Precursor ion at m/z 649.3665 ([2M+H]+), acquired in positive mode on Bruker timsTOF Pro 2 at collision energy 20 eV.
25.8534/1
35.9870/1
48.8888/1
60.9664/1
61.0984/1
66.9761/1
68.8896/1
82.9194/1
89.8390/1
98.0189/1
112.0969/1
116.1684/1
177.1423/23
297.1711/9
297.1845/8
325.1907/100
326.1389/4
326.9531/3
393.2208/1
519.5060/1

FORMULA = C16H20N8
GROUPS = imidazole
SMILES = CC1(C)CN(c2nccn3nnnc23)C1c1nccn1CC1CC1
